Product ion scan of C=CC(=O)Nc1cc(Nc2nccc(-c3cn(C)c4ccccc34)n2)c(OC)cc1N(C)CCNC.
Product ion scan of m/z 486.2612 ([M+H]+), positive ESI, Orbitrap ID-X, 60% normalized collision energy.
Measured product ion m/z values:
58.0648 87
112.0753 34
135.0550 9
151.0863 7
183.0916 9
205.0973 32
225.1137 69
326.1400 9
341.1515 9
343.1671 100
358.1664 13
359.1621 25
365.1523 8
379.1678 25
385.1775 8
397.1781 26
